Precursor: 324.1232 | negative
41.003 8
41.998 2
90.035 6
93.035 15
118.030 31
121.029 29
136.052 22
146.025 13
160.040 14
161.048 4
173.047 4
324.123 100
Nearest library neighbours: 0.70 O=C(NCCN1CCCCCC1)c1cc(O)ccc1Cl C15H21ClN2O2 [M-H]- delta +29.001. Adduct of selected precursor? [M-H]-. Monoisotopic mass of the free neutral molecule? 325.1314. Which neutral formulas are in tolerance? C20H20FNS (+1.3 ppm), C11H20F5NO4 (-2.4 ppm), C19H19NO4 (-2.9 ppm); 25 CHNOPSFCl formulas within 5 ppm. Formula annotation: C19H19NO4. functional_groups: methoxy, benzene ring. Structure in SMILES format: COc1ccc(CCNc2cc(=O)oc3ccccc23)cc1OC. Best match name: 4-{[2-(3,4-dimethoxyphenyl)ethyl]amino}-2H-chromen-2-one. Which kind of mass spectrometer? Orbitrap ID-X, MSn scans merged into one pseudo-MS2. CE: stepped or merged NCE 20/40/45/60.
